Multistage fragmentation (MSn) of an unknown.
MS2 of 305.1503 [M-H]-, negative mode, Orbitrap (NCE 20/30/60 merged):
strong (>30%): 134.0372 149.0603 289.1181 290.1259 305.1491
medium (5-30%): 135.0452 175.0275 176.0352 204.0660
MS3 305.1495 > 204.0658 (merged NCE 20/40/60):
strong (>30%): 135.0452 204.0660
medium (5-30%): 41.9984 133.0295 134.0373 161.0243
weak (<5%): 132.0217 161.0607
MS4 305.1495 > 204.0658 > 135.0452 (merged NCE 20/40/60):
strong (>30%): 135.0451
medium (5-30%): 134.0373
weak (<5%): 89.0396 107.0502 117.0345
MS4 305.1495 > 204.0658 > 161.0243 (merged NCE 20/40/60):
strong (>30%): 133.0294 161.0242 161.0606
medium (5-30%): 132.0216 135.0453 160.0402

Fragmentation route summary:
C16H21N2O4- -(C5H11NO)-> C11H10NO3- -(C3H3NO)-> C8H7O2-
C16H21N2O4- -(C5H11NO)-> C11H10NO3- -(C2H5N)-> C9H5O3-
Q: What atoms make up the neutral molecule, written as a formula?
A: C16H22N2O4
Q: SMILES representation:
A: COc1cc(C=CC(=O)NCCCCNC(C)=O)ccc1O
